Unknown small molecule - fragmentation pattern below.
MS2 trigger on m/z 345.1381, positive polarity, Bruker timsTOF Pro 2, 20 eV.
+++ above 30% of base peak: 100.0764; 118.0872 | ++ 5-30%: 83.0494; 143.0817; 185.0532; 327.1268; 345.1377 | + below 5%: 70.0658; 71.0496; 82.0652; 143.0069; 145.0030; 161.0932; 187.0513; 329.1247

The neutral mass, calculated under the [M+H]+ assumption, is 345.1381 - 1.0073 = 344.1308 Da.
Taking C16H22ClFN2O3 from the 69 candidates at 10 ppm (+1.5 ppm error, RDBE 6).
Interpretation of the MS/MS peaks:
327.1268 C16H21ClFN2O2+, loss of water (H2O)
185.0532 C10H11ClF+, loss of C6H12N2O3
161.0932 C6H13N2O3+, loss of C10H10ClF
143.0817 C6H11N2O2+, loss of C10H12ClFO
143.0069 C7H5ClF+, loss of C9H18N2O3
118.0872 C5H12NO2+, loss of C11H11ClFNO
100.0764 C5H10NO+, loss of C11H13ClFNO2
83.0494 C5H7O+, loss of C11H16ClFN2O2
71.0496 C4H7O+, loss of C12H16ClFN2O2
Fragment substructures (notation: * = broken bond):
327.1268 *C1(CNC(=O)NC(c2ccc(Cl)cc2F)C(C)C)CCOC1
185.0532 *C(c1ccc(Cl)cc1F)C(C)C
161.0932 *NC(=O)NCC1(O)CCOC1
143.0817 *NC(=O)NCC1(*)CCOC1
Structure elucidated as CC(C)C(NC(=O)NCC1(O)CCOC1)c1ccc(Cl)cc1F; its formula is C16H22ClFN2O3.
